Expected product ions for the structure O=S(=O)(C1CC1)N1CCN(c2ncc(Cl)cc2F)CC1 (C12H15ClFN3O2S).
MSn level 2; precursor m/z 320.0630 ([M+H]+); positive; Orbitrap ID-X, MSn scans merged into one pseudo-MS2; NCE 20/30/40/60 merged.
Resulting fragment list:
320.0630:999[C12H16ClFN3O2S+] 68.0491:591[C4H6N+] 147.0118:508[C5H5ClFN2+] 69.0570:503[C4H7N+] 215.0621:198 171.0120:164[C7H5ClFN2+] 112.0430:128 200.0386:114[C8H8ClFN3+]
